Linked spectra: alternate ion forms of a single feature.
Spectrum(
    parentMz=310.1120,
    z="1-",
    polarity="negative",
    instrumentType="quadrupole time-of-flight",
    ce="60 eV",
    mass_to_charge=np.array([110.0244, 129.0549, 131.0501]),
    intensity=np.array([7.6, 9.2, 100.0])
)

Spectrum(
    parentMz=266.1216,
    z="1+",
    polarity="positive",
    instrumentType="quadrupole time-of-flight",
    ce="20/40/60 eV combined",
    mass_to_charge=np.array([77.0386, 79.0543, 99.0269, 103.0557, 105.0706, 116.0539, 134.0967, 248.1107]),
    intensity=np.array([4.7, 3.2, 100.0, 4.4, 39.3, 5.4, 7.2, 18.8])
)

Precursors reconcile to 265.1138 from 310.1120 as [M+HCOO]-; 265.1143 from 266.1216 as [M+H]+.
Q: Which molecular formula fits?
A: C14H19NO2S
Q: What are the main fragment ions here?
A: from the [M+H]+ precursor, 248.1107 C14H18NOS+, 134.0967 C9H12N+, 116.0539 C5H10NS+, 105.0706 C8H9+, 99.0269 C5H7S+
Q: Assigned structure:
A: Cc1ccc(CC(=O)NCC2(O)CCSC2)cc1
Q: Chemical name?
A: N-[(3-hydroxythiolan-3-yl)methyl]-2-(4-methylphenyl)acetamide
